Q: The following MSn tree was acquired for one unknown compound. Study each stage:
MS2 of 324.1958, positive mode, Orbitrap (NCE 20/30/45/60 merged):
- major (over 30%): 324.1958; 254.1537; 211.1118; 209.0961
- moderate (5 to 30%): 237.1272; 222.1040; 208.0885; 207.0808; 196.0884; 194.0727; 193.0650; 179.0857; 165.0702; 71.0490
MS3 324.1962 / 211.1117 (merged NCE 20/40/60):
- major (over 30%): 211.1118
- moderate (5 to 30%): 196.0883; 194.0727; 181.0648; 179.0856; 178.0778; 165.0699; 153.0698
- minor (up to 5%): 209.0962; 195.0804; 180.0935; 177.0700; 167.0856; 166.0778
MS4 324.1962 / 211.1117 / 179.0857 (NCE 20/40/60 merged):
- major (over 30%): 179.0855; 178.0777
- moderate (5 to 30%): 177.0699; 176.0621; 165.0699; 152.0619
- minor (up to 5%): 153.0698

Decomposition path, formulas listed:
C21H26NO2+, minus C6H11NO gives C15H15O+, minus CH4O gives C14H11+
1. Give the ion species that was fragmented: [M+H]+
2. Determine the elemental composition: C21H25NO2
3. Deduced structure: CCCC(=O)N1CCc2c(-c3ccc(OC)cc3)cccc2C1C
4. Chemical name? 1-[5-(4-METHOXYPHENYL)-1-METHYL-1,2,3,4-TETRAHYDROISOQUINOLIN-2-YL]BUTAN-1-ONE
